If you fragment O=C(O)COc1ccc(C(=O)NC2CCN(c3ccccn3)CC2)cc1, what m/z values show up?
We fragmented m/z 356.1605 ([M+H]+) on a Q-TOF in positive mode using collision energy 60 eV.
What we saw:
strong (30-100%):
121.029 [C7H5O2+]
medium (5-30%):
107.061 [C6H7N2+]; 179.034 [C9H7O4+]; 93.034 [C6H5O+]; 78.034 [C5H4N+]; 133.076 [C8H9N2+]
weak (0-5%):
109.029; 92.026; 77.039 [C6H5+]
CCS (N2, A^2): 191.2
